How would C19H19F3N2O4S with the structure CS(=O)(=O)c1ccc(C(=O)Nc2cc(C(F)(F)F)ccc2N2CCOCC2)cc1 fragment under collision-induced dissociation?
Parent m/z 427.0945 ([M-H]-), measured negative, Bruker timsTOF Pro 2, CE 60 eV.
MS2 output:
78.986 [39] = CH3O2S-; 139.994 [74] = C6H4O2S-; 155.018 [100] = C7H7O2S-; 185.033 [41] = C8H4F3N2-; 199.049 [40] = C9H6F3N2-; 202.013 [41]; 227.044 [19] = C10H6F3N2O-; 260.056 [23]
